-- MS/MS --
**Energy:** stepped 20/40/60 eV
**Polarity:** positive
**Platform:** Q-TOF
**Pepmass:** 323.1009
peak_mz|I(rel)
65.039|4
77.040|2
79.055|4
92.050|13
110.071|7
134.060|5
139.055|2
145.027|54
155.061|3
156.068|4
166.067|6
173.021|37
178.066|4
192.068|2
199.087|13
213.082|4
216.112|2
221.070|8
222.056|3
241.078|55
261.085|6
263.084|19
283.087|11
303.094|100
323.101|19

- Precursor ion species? [M+H]+
- What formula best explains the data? C16H13F3N2O2
- SMILES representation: CC(=O)Nc1cccc(NC(=O)c2ccccc2C(F)(F)F)c1
